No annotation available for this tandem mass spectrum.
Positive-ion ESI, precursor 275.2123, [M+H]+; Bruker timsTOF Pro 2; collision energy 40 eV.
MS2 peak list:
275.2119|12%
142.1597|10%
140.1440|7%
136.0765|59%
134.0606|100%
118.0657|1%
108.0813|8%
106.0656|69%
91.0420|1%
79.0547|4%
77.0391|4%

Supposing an [M+H]+ ion, M works out to 275.2123 - 1.0073 = 274.2050 Da.
Only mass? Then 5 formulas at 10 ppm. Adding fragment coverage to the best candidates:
C17H26N2O +1.9 ppm, 100%
C14H27FN2O2 -2.3 ppm, 6%
C10H23FN8 +7.5 ppm, 12%
Flag: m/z 136.0765 has no C10H23FN8-derived formula; C17H26N2O gives C8H10NO+.
The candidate C17H26N2O wins on explained fragment intensity; error +1.9 ppm, RDBE 6.
MS2 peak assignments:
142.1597 C9H20N+, loss of C8H7NO
140.1440 C9H18N+, loss of C8H9NO
136.0765 C8H10NO+, loss of C9H17N
134.0606 C8H8NO+, loss of C9H19N
108.0813 C7H10N+, loss of C10H17NO
106.0656 C7H8N+, loss of C10H19NO
79.0547 C6H7+, loss of C11H20N2O
Fragment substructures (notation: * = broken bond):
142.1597 *N1CCCC(CC)(CC)C1
140.1440 *N1CCCC(CC)(CC)C1
136.0765 *C(=O)c1ccc(C)nc1C
134.0606 *C(=O)c1ccc(C)nc1C
Structure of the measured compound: 3-(3,3-diethylpiperidine-1-carbonyl)-2,6-dimethylpyridine, C17H26N2O, C1CCN(C(=O)c2ccc(C)nc2C)CC1(CC)CC.
